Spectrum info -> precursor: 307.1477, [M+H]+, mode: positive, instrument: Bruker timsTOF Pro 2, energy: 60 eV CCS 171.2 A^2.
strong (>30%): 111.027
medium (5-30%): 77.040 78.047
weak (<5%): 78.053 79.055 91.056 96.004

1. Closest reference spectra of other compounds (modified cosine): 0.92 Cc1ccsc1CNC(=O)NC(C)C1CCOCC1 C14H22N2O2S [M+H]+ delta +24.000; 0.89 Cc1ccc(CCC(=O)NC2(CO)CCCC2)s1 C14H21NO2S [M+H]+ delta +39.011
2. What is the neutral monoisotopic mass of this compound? 306.1402
3. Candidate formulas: C16H22N2O2S (+0.7 ppm), C11H17F3N6O (-3.8 ppm), C8H21ClF2N6O2 (+7.1 ppm); 33 CHNOPSFCl formulas within 10 ppm
4. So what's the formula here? C16H22N2O2S
5. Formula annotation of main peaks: 111.027 C6H7S+; 91.056 C7H7+; 78.047 C6H6+; 77.040 C6H5+
6. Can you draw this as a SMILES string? Cc1ccc(CNC(=O)NC2C3CCOC3C23CCC3)s1
